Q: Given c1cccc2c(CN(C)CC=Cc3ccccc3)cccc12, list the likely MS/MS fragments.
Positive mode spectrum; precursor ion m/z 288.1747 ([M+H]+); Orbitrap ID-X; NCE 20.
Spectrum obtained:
Abundant, > 30 % at m/z 141.0697 [C11H9+],117.0696 [C9H9+].
Low abundance, ≤ 5 % at m/z 288.1754 [C21H22N+],170.0965 [C12H12N+].
